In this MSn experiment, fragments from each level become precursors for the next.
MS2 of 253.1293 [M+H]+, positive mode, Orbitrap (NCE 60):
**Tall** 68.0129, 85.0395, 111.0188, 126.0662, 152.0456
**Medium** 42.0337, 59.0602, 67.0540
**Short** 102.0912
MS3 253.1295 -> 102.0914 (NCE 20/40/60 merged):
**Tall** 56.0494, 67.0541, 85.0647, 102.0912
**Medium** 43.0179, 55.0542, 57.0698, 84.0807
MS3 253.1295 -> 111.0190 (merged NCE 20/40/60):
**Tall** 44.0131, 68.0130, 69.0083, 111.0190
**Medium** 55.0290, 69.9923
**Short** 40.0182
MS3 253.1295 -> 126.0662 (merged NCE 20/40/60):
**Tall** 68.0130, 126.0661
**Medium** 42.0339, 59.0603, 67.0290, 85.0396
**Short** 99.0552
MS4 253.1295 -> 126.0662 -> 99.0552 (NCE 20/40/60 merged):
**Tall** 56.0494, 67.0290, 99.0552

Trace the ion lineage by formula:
C11H17N4O3+ -(C6H5N3O2)-> C5H12NO+
C11H17N4O3+ -(C6H9NO2)-> C5H8N3O+ -(CHN)-> C4H7N2O+
Q: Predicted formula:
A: C11H16N4O3
Q: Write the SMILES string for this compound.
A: COc1cc(NC(=O)NCC2CCCO2)ncn1
